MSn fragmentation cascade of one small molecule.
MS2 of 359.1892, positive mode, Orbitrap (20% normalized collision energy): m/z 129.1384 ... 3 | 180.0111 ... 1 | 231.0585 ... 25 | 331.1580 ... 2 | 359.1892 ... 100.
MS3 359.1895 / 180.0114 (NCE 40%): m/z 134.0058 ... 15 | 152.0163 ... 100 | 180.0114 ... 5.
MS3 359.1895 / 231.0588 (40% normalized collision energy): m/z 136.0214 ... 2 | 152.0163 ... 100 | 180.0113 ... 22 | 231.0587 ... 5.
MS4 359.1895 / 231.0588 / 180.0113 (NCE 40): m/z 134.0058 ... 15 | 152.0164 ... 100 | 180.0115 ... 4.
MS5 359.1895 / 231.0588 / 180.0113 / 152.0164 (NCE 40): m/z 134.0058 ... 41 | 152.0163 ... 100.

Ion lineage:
C19H27N4OS+, minus C7H16N2 gives C12H11N2OS+
1. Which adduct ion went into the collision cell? [M+H]+
2. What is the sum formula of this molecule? C19H26N4OS
3. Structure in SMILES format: CC(C)N1CCN(C2CCN(C(=O)c3nccc4ccsc34)C2)CC1
